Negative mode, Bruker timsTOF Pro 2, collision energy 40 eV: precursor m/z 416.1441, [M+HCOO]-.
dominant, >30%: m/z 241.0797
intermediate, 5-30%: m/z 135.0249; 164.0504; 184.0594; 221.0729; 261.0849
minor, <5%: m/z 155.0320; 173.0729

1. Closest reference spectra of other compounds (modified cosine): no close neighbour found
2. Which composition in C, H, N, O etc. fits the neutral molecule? C17H20F3N3O3
3. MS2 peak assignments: 241.0797 C11H11F2N2O2-, 221.0729 C11H10FN2O2-, 135.0249 C8H4FO-
4. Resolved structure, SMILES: Cc1noc(C)c1CN(C)C(=O)NCc1cccc(OCC(F)(F)F)c1
